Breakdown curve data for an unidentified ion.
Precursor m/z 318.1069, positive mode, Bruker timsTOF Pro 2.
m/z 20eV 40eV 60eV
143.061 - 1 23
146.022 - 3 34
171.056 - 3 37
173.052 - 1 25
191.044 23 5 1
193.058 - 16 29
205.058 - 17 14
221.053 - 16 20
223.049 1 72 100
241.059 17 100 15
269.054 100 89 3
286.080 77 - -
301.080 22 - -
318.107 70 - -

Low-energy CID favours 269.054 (C12H8F3N2O2+), whereas high-energy CID favours 223.049 (C11H6F3N2+).
adduct	[M+H]+
fragments	301.080 C13H12F3N2O3+; 286.080 C12H11F3N3O2+; 269.054 C12H8F3N2O2+; 241.059 C11H8F3N2O+; 223.049 C11H6F3N2+; 221.053 C8H8F3N2O2+; 205.058 C8H8F3N2O+; 193.058 C7H8F3N2O+
formula	C13H14F3N3O3
smiles	COC(=O)c1ccc(C(F)(F)F)nc1N1CCC(C(N)=O)C1
